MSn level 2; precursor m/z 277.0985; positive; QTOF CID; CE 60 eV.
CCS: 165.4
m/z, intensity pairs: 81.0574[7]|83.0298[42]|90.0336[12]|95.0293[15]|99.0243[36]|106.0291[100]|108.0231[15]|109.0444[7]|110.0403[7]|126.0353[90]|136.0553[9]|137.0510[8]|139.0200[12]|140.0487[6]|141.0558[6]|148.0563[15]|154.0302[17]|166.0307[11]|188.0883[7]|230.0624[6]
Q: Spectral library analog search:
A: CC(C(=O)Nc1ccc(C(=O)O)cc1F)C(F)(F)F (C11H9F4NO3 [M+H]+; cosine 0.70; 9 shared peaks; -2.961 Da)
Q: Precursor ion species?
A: [M+H]+
Q: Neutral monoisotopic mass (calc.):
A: 276.0910
Q: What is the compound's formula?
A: C14H13FN2O3
Q: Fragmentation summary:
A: 154.0302 C7H5FNO2+; 126.0353 C6H5FNO+; 108.0231 C6H3FN+; 106.0291 C6H4NO+; 95.0293 C6H4F+
Q: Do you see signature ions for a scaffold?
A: 109.0444 = fluorobenzyl
Q: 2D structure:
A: N#CC1(C(=O)Nc2ccc(C(=O)O)cc2F)CCCC1
Q: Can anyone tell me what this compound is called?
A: 4-(1-cyanocyclopentaneamido)-3-fluorobenzoic acid
